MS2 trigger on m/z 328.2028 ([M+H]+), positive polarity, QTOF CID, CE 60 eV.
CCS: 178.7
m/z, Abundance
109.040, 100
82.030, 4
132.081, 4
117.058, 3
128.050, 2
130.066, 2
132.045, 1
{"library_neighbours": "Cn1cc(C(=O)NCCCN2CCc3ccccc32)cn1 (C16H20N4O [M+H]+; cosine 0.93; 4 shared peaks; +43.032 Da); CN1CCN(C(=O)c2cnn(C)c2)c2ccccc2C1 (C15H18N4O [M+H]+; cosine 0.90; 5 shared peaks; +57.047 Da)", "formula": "C19H25N3O2", "fragments": "132.081 C9H10N+, 109.040 C5H5N2O+, 82.030 C4H4NO+", "rdbe": "9", "smiles": "CCC(CC)n1ncc(C(=O)N2CC(CO)c3ccccc32)c1C"}
